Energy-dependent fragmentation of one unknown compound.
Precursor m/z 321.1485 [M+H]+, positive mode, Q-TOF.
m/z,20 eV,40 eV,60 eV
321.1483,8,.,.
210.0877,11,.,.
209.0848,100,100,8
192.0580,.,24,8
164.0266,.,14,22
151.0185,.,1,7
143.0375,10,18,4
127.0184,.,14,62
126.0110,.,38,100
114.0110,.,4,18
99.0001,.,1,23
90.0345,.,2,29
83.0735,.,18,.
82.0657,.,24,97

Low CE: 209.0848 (C11H14ClN2+) most intense. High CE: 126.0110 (C6H5ClN+) most intense.
FRAGMENTS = 209.0848 C11H14ClN2+, 192.0580 C11H11ClN+, 164.0266 C9H7ClN+, 143.0375 C6H8ClN2+, 126.0110 C6H5ClN+, 114.0110 C5H5ClN+, 90.0345 C6H4N+, 83.0735 C5H9N+
FORMULA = C16H21ClN4O
NAME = N-[(4-chloropyridin-2-yl)methyl]-1-[5-(propan-2-yl)-1,2,4-oxadiazol-3-yl]cyclopentan-1-amine
SMILES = c1(C(C)C)nc(C2(NCc3cc(Cl)ccn3)CCCC2)no1
